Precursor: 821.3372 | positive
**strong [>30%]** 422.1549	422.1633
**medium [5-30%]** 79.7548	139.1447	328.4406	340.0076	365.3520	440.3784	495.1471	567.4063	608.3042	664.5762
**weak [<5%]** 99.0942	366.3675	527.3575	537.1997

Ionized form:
[2M+Na]+
Empirical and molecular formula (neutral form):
C20H25N5O2S
Detected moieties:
amide, tertiary amine, pyridine, piperazine, pyrrolidine, thiazole
Elucidated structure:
C(=O)(c1cnc(-c2ccccn2)s1)N1CCN(C(C)C(=O)N2CCCC2)CC1
Which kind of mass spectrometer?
Bruker timsTOF Pro 2
Energy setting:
40 eV
CCS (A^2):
221.4
